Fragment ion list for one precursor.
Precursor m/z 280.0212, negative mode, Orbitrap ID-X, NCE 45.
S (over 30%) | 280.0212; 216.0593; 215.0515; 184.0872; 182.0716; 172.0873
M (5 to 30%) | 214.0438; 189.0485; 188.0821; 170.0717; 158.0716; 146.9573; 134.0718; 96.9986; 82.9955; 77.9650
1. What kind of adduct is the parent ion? [M-H]-
2. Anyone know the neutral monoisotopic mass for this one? 281.0293
3. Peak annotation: 146.9573 C4H3O2S2-, 134.0718 C7H8N3-, 82.9955 C4H3S-, 77.9650 NO2S-
4. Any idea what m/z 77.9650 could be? NO2S-
5. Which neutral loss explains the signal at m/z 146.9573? C7H7N3
6. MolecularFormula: C11H11N3O2S2
7. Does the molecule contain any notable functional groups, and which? aniline nitrogen; sulfonamide; thiophene; pyrimidine
8. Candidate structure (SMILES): O=S(=O)(Nc1cnc(C2CC2)nc1)c1ccsc1
